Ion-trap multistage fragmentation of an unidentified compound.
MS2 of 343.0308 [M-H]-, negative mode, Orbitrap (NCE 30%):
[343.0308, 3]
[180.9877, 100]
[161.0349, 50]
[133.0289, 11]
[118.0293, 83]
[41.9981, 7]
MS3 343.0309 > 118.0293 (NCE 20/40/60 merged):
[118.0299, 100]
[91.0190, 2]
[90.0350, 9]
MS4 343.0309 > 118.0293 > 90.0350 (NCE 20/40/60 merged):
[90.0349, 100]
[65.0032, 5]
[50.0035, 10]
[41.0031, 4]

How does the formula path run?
C17H12ClN2O2S- -(C10H8ClNOS)-> C7H4NO- -(CO)-> C6H4N-
Q: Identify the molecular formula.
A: C17H13ClN2O2S
Q: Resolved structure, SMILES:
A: Cc1ccc2c(Cl)c(C(=O)NN=Cc3cccc(O)c3)sc2c1
Q: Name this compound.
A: 3-chloro-N'-(3-hydroxybenzylidene)-6-methyl-1-benzothiophene-2-carbohydrazide
